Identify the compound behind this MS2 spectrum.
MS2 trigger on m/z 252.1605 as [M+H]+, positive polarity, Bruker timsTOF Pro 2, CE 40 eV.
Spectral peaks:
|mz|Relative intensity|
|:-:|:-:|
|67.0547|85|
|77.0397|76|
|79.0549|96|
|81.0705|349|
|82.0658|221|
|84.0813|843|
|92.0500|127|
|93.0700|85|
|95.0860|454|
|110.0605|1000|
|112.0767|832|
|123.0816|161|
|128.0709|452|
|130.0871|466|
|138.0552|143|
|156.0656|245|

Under [M+H]+, neutral M equals 252.1605 - 1.0073 = 251.1532 Da.
Neutral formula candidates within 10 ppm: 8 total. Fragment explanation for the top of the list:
C7H21N7OS +1.6 ppm, 75%
C14H21NO3 +4.3 ppm, 100%
C12H23F2NS +5.2 ppm, 39%
C12H18FN5 -5.6 ppm, 59%
C8H22N5O2P +8.4 ppm, 70%
Note: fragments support C14H21NO3 best. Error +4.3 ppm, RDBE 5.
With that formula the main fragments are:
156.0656 C7H10NO3+, loss of C7H12
130.0871 C6H12NO2+, loss of C8H10O
128.0709 C6H10NO2+, loss of C8H12O
112.0767 C6H10NO+, loss of C8H12O2
110.0605 C6H8NO+, loss of C8H14O2
95.0860 C7H11+, loss of C7H11NO3
84.0813 C5H10N+, loss of C9H12O3; tetrahydropyridinium (piperidine type)
82.0658 C5H8N+, loss of C9H14O3
81.0705 C6H9+, loss of C8H13NO3
Final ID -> O=C(O)C1CCN(C(=O)CC2=CCCCC2)CC1 | C14H21NO3
